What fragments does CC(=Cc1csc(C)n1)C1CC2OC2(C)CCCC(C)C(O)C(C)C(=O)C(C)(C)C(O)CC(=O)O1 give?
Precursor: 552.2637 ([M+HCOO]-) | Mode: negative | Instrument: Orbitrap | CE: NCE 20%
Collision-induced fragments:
strong (>30%): 44.998 406.168 506.256
medium (5-30%): 68.998 336.163
